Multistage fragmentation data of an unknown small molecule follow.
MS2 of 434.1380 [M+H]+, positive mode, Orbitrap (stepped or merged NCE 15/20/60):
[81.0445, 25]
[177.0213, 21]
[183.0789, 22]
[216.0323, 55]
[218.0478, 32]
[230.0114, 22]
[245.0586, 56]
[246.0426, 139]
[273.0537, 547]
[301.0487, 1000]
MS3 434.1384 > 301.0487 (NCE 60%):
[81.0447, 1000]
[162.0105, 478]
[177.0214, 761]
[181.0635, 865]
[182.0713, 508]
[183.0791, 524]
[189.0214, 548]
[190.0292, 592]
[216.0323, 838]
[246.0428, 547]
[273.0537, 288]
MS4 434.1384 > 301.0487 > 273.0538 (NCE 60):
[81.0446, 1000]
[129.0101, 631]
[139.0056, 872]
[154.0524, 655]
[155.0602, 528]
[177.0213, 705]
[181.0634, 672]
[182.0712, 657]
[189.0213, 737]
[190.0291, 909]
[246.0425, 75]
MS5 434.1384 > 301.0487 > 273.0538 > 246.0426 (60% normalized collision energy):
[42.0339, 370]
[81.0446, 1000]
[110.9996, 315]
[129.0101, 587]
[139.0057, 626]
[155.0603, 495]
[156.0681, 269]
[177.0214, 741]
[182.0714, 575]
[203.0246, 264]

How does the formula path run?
C23H21ClN5O2+ -(C9H11N)-> C14H10ClN4O2+ -(CO)-> C13H10ClN4O+ -(CHN)-> C12H9ClN3O+
1. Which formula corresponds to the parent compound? C23H20ClN5O2
2. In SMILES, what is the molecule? Cc1nn(CC(=O)N2CCCc3ccccc32)c(=O)c2c1cnn2-c1cccc(Cl)c1
